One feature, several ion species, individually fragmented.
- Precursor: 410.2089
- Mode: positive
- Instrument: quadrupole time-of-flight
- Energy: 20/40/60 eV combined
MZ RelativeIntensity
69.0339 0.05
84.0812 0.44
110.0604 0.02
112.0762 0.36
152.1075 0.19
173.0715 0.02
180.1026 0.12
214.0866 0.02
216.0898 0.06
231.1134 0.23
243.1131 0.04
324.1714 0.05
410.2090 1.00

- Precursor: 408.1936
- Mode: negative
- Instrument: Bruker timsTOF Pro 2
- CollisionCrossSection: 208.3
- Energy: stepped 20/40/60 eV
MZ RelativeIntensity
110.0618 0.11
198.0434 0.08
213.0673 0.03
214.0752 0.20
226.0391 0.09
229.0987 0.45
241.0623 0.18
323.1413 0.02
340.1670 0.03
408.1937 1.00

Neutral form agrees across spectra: 409.2016 from 410.2089 as [M+H]+; 409.2009 from 408.1936 as [M-H]-.
Formula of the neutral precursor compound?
C23H27N3O4
Assigned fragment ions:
from the [M-H]- precursor, 241.0623 C13H9N2O3-, 229.0987 C13H13N2O2-, 214.0752 C12H10N2O2-, 213.0673 C12H9N2O2-, 110.0618 C6H8NO-
Resolved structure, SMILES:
COc1cc(OC)cc(-c2cccc(NC(=O)C3CCCN(C(=O)C4CC4)C3)n2)c1
